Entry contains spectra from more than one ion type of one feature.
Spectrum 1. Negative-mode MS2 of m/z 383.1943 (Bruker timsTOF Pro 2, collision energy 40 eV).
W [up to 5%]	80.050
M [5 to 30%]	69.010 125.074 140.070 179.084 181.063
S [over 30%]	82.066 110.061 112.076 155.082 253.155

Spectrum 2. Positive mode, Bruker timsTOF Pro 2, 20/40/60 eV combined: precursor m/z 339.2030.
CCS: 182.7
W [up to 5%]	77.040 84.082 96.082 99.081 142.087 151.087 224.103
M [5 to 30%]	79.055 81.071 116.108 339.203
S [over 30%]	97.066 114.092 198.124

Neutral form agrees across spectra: 338.1961 from 383.1943 as [M+HCOO]-; 338.1957 from 339.2030 as [M+H]+.
FORMULA: C16H26N4O4
FRAGMENTS: from the [M+H]+ precursor, 198.124 C9H16N3O2+, 116.108 C6H14NO+, 114.092 C6H12NO+, 97.066 C6H9O+, 79.055 C6H7+
SMILES: Cc1noc(C(NC(=O)NCC2CCCCO2)C2CCOCC2)n1
NAME: 1-[(3-methyl-1,2,4-oxadiazol-5-yl)(oxan-4-yl)methyl]-3-[(oxan-2-yl)methyl]urea
